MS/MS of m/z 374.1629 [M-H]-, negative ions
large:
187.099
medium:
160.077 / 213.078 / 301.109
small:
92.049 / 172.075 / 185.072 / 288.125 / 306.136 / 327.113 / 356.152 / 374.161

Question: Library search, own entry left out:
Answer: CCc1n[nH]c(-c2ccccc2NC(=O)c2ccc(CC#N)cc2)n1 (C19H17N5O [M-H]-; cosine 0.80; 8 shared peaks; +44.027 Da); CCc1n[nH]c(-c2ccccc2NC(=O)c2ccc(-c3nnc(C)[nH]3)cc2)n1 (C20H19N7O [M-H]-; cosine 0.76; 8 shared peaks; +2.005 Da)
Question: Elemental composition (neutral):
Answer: C21H21N5O2
Question: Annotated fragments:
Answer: 213.078 C11H9N4O-; 187.099 C10H11N4-; 160.077 C10H10NO-
Question: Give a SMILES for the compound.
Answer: CCc1n[nH]c(-c2ccccc2NC(=O)c2ccc(NC(=O)C3CC3)cc2)n1
Question: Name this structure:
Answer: 4-cyclopropaneamido-N-[2-(3-ethyl-1H-1,2,4-triazol-5-yl)phenyl]benzamide
Question: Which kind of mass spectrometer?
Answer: Bruker timsTOF Pro 2
Question: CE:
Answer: 40 eV
Question: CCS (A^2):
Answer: 201.3
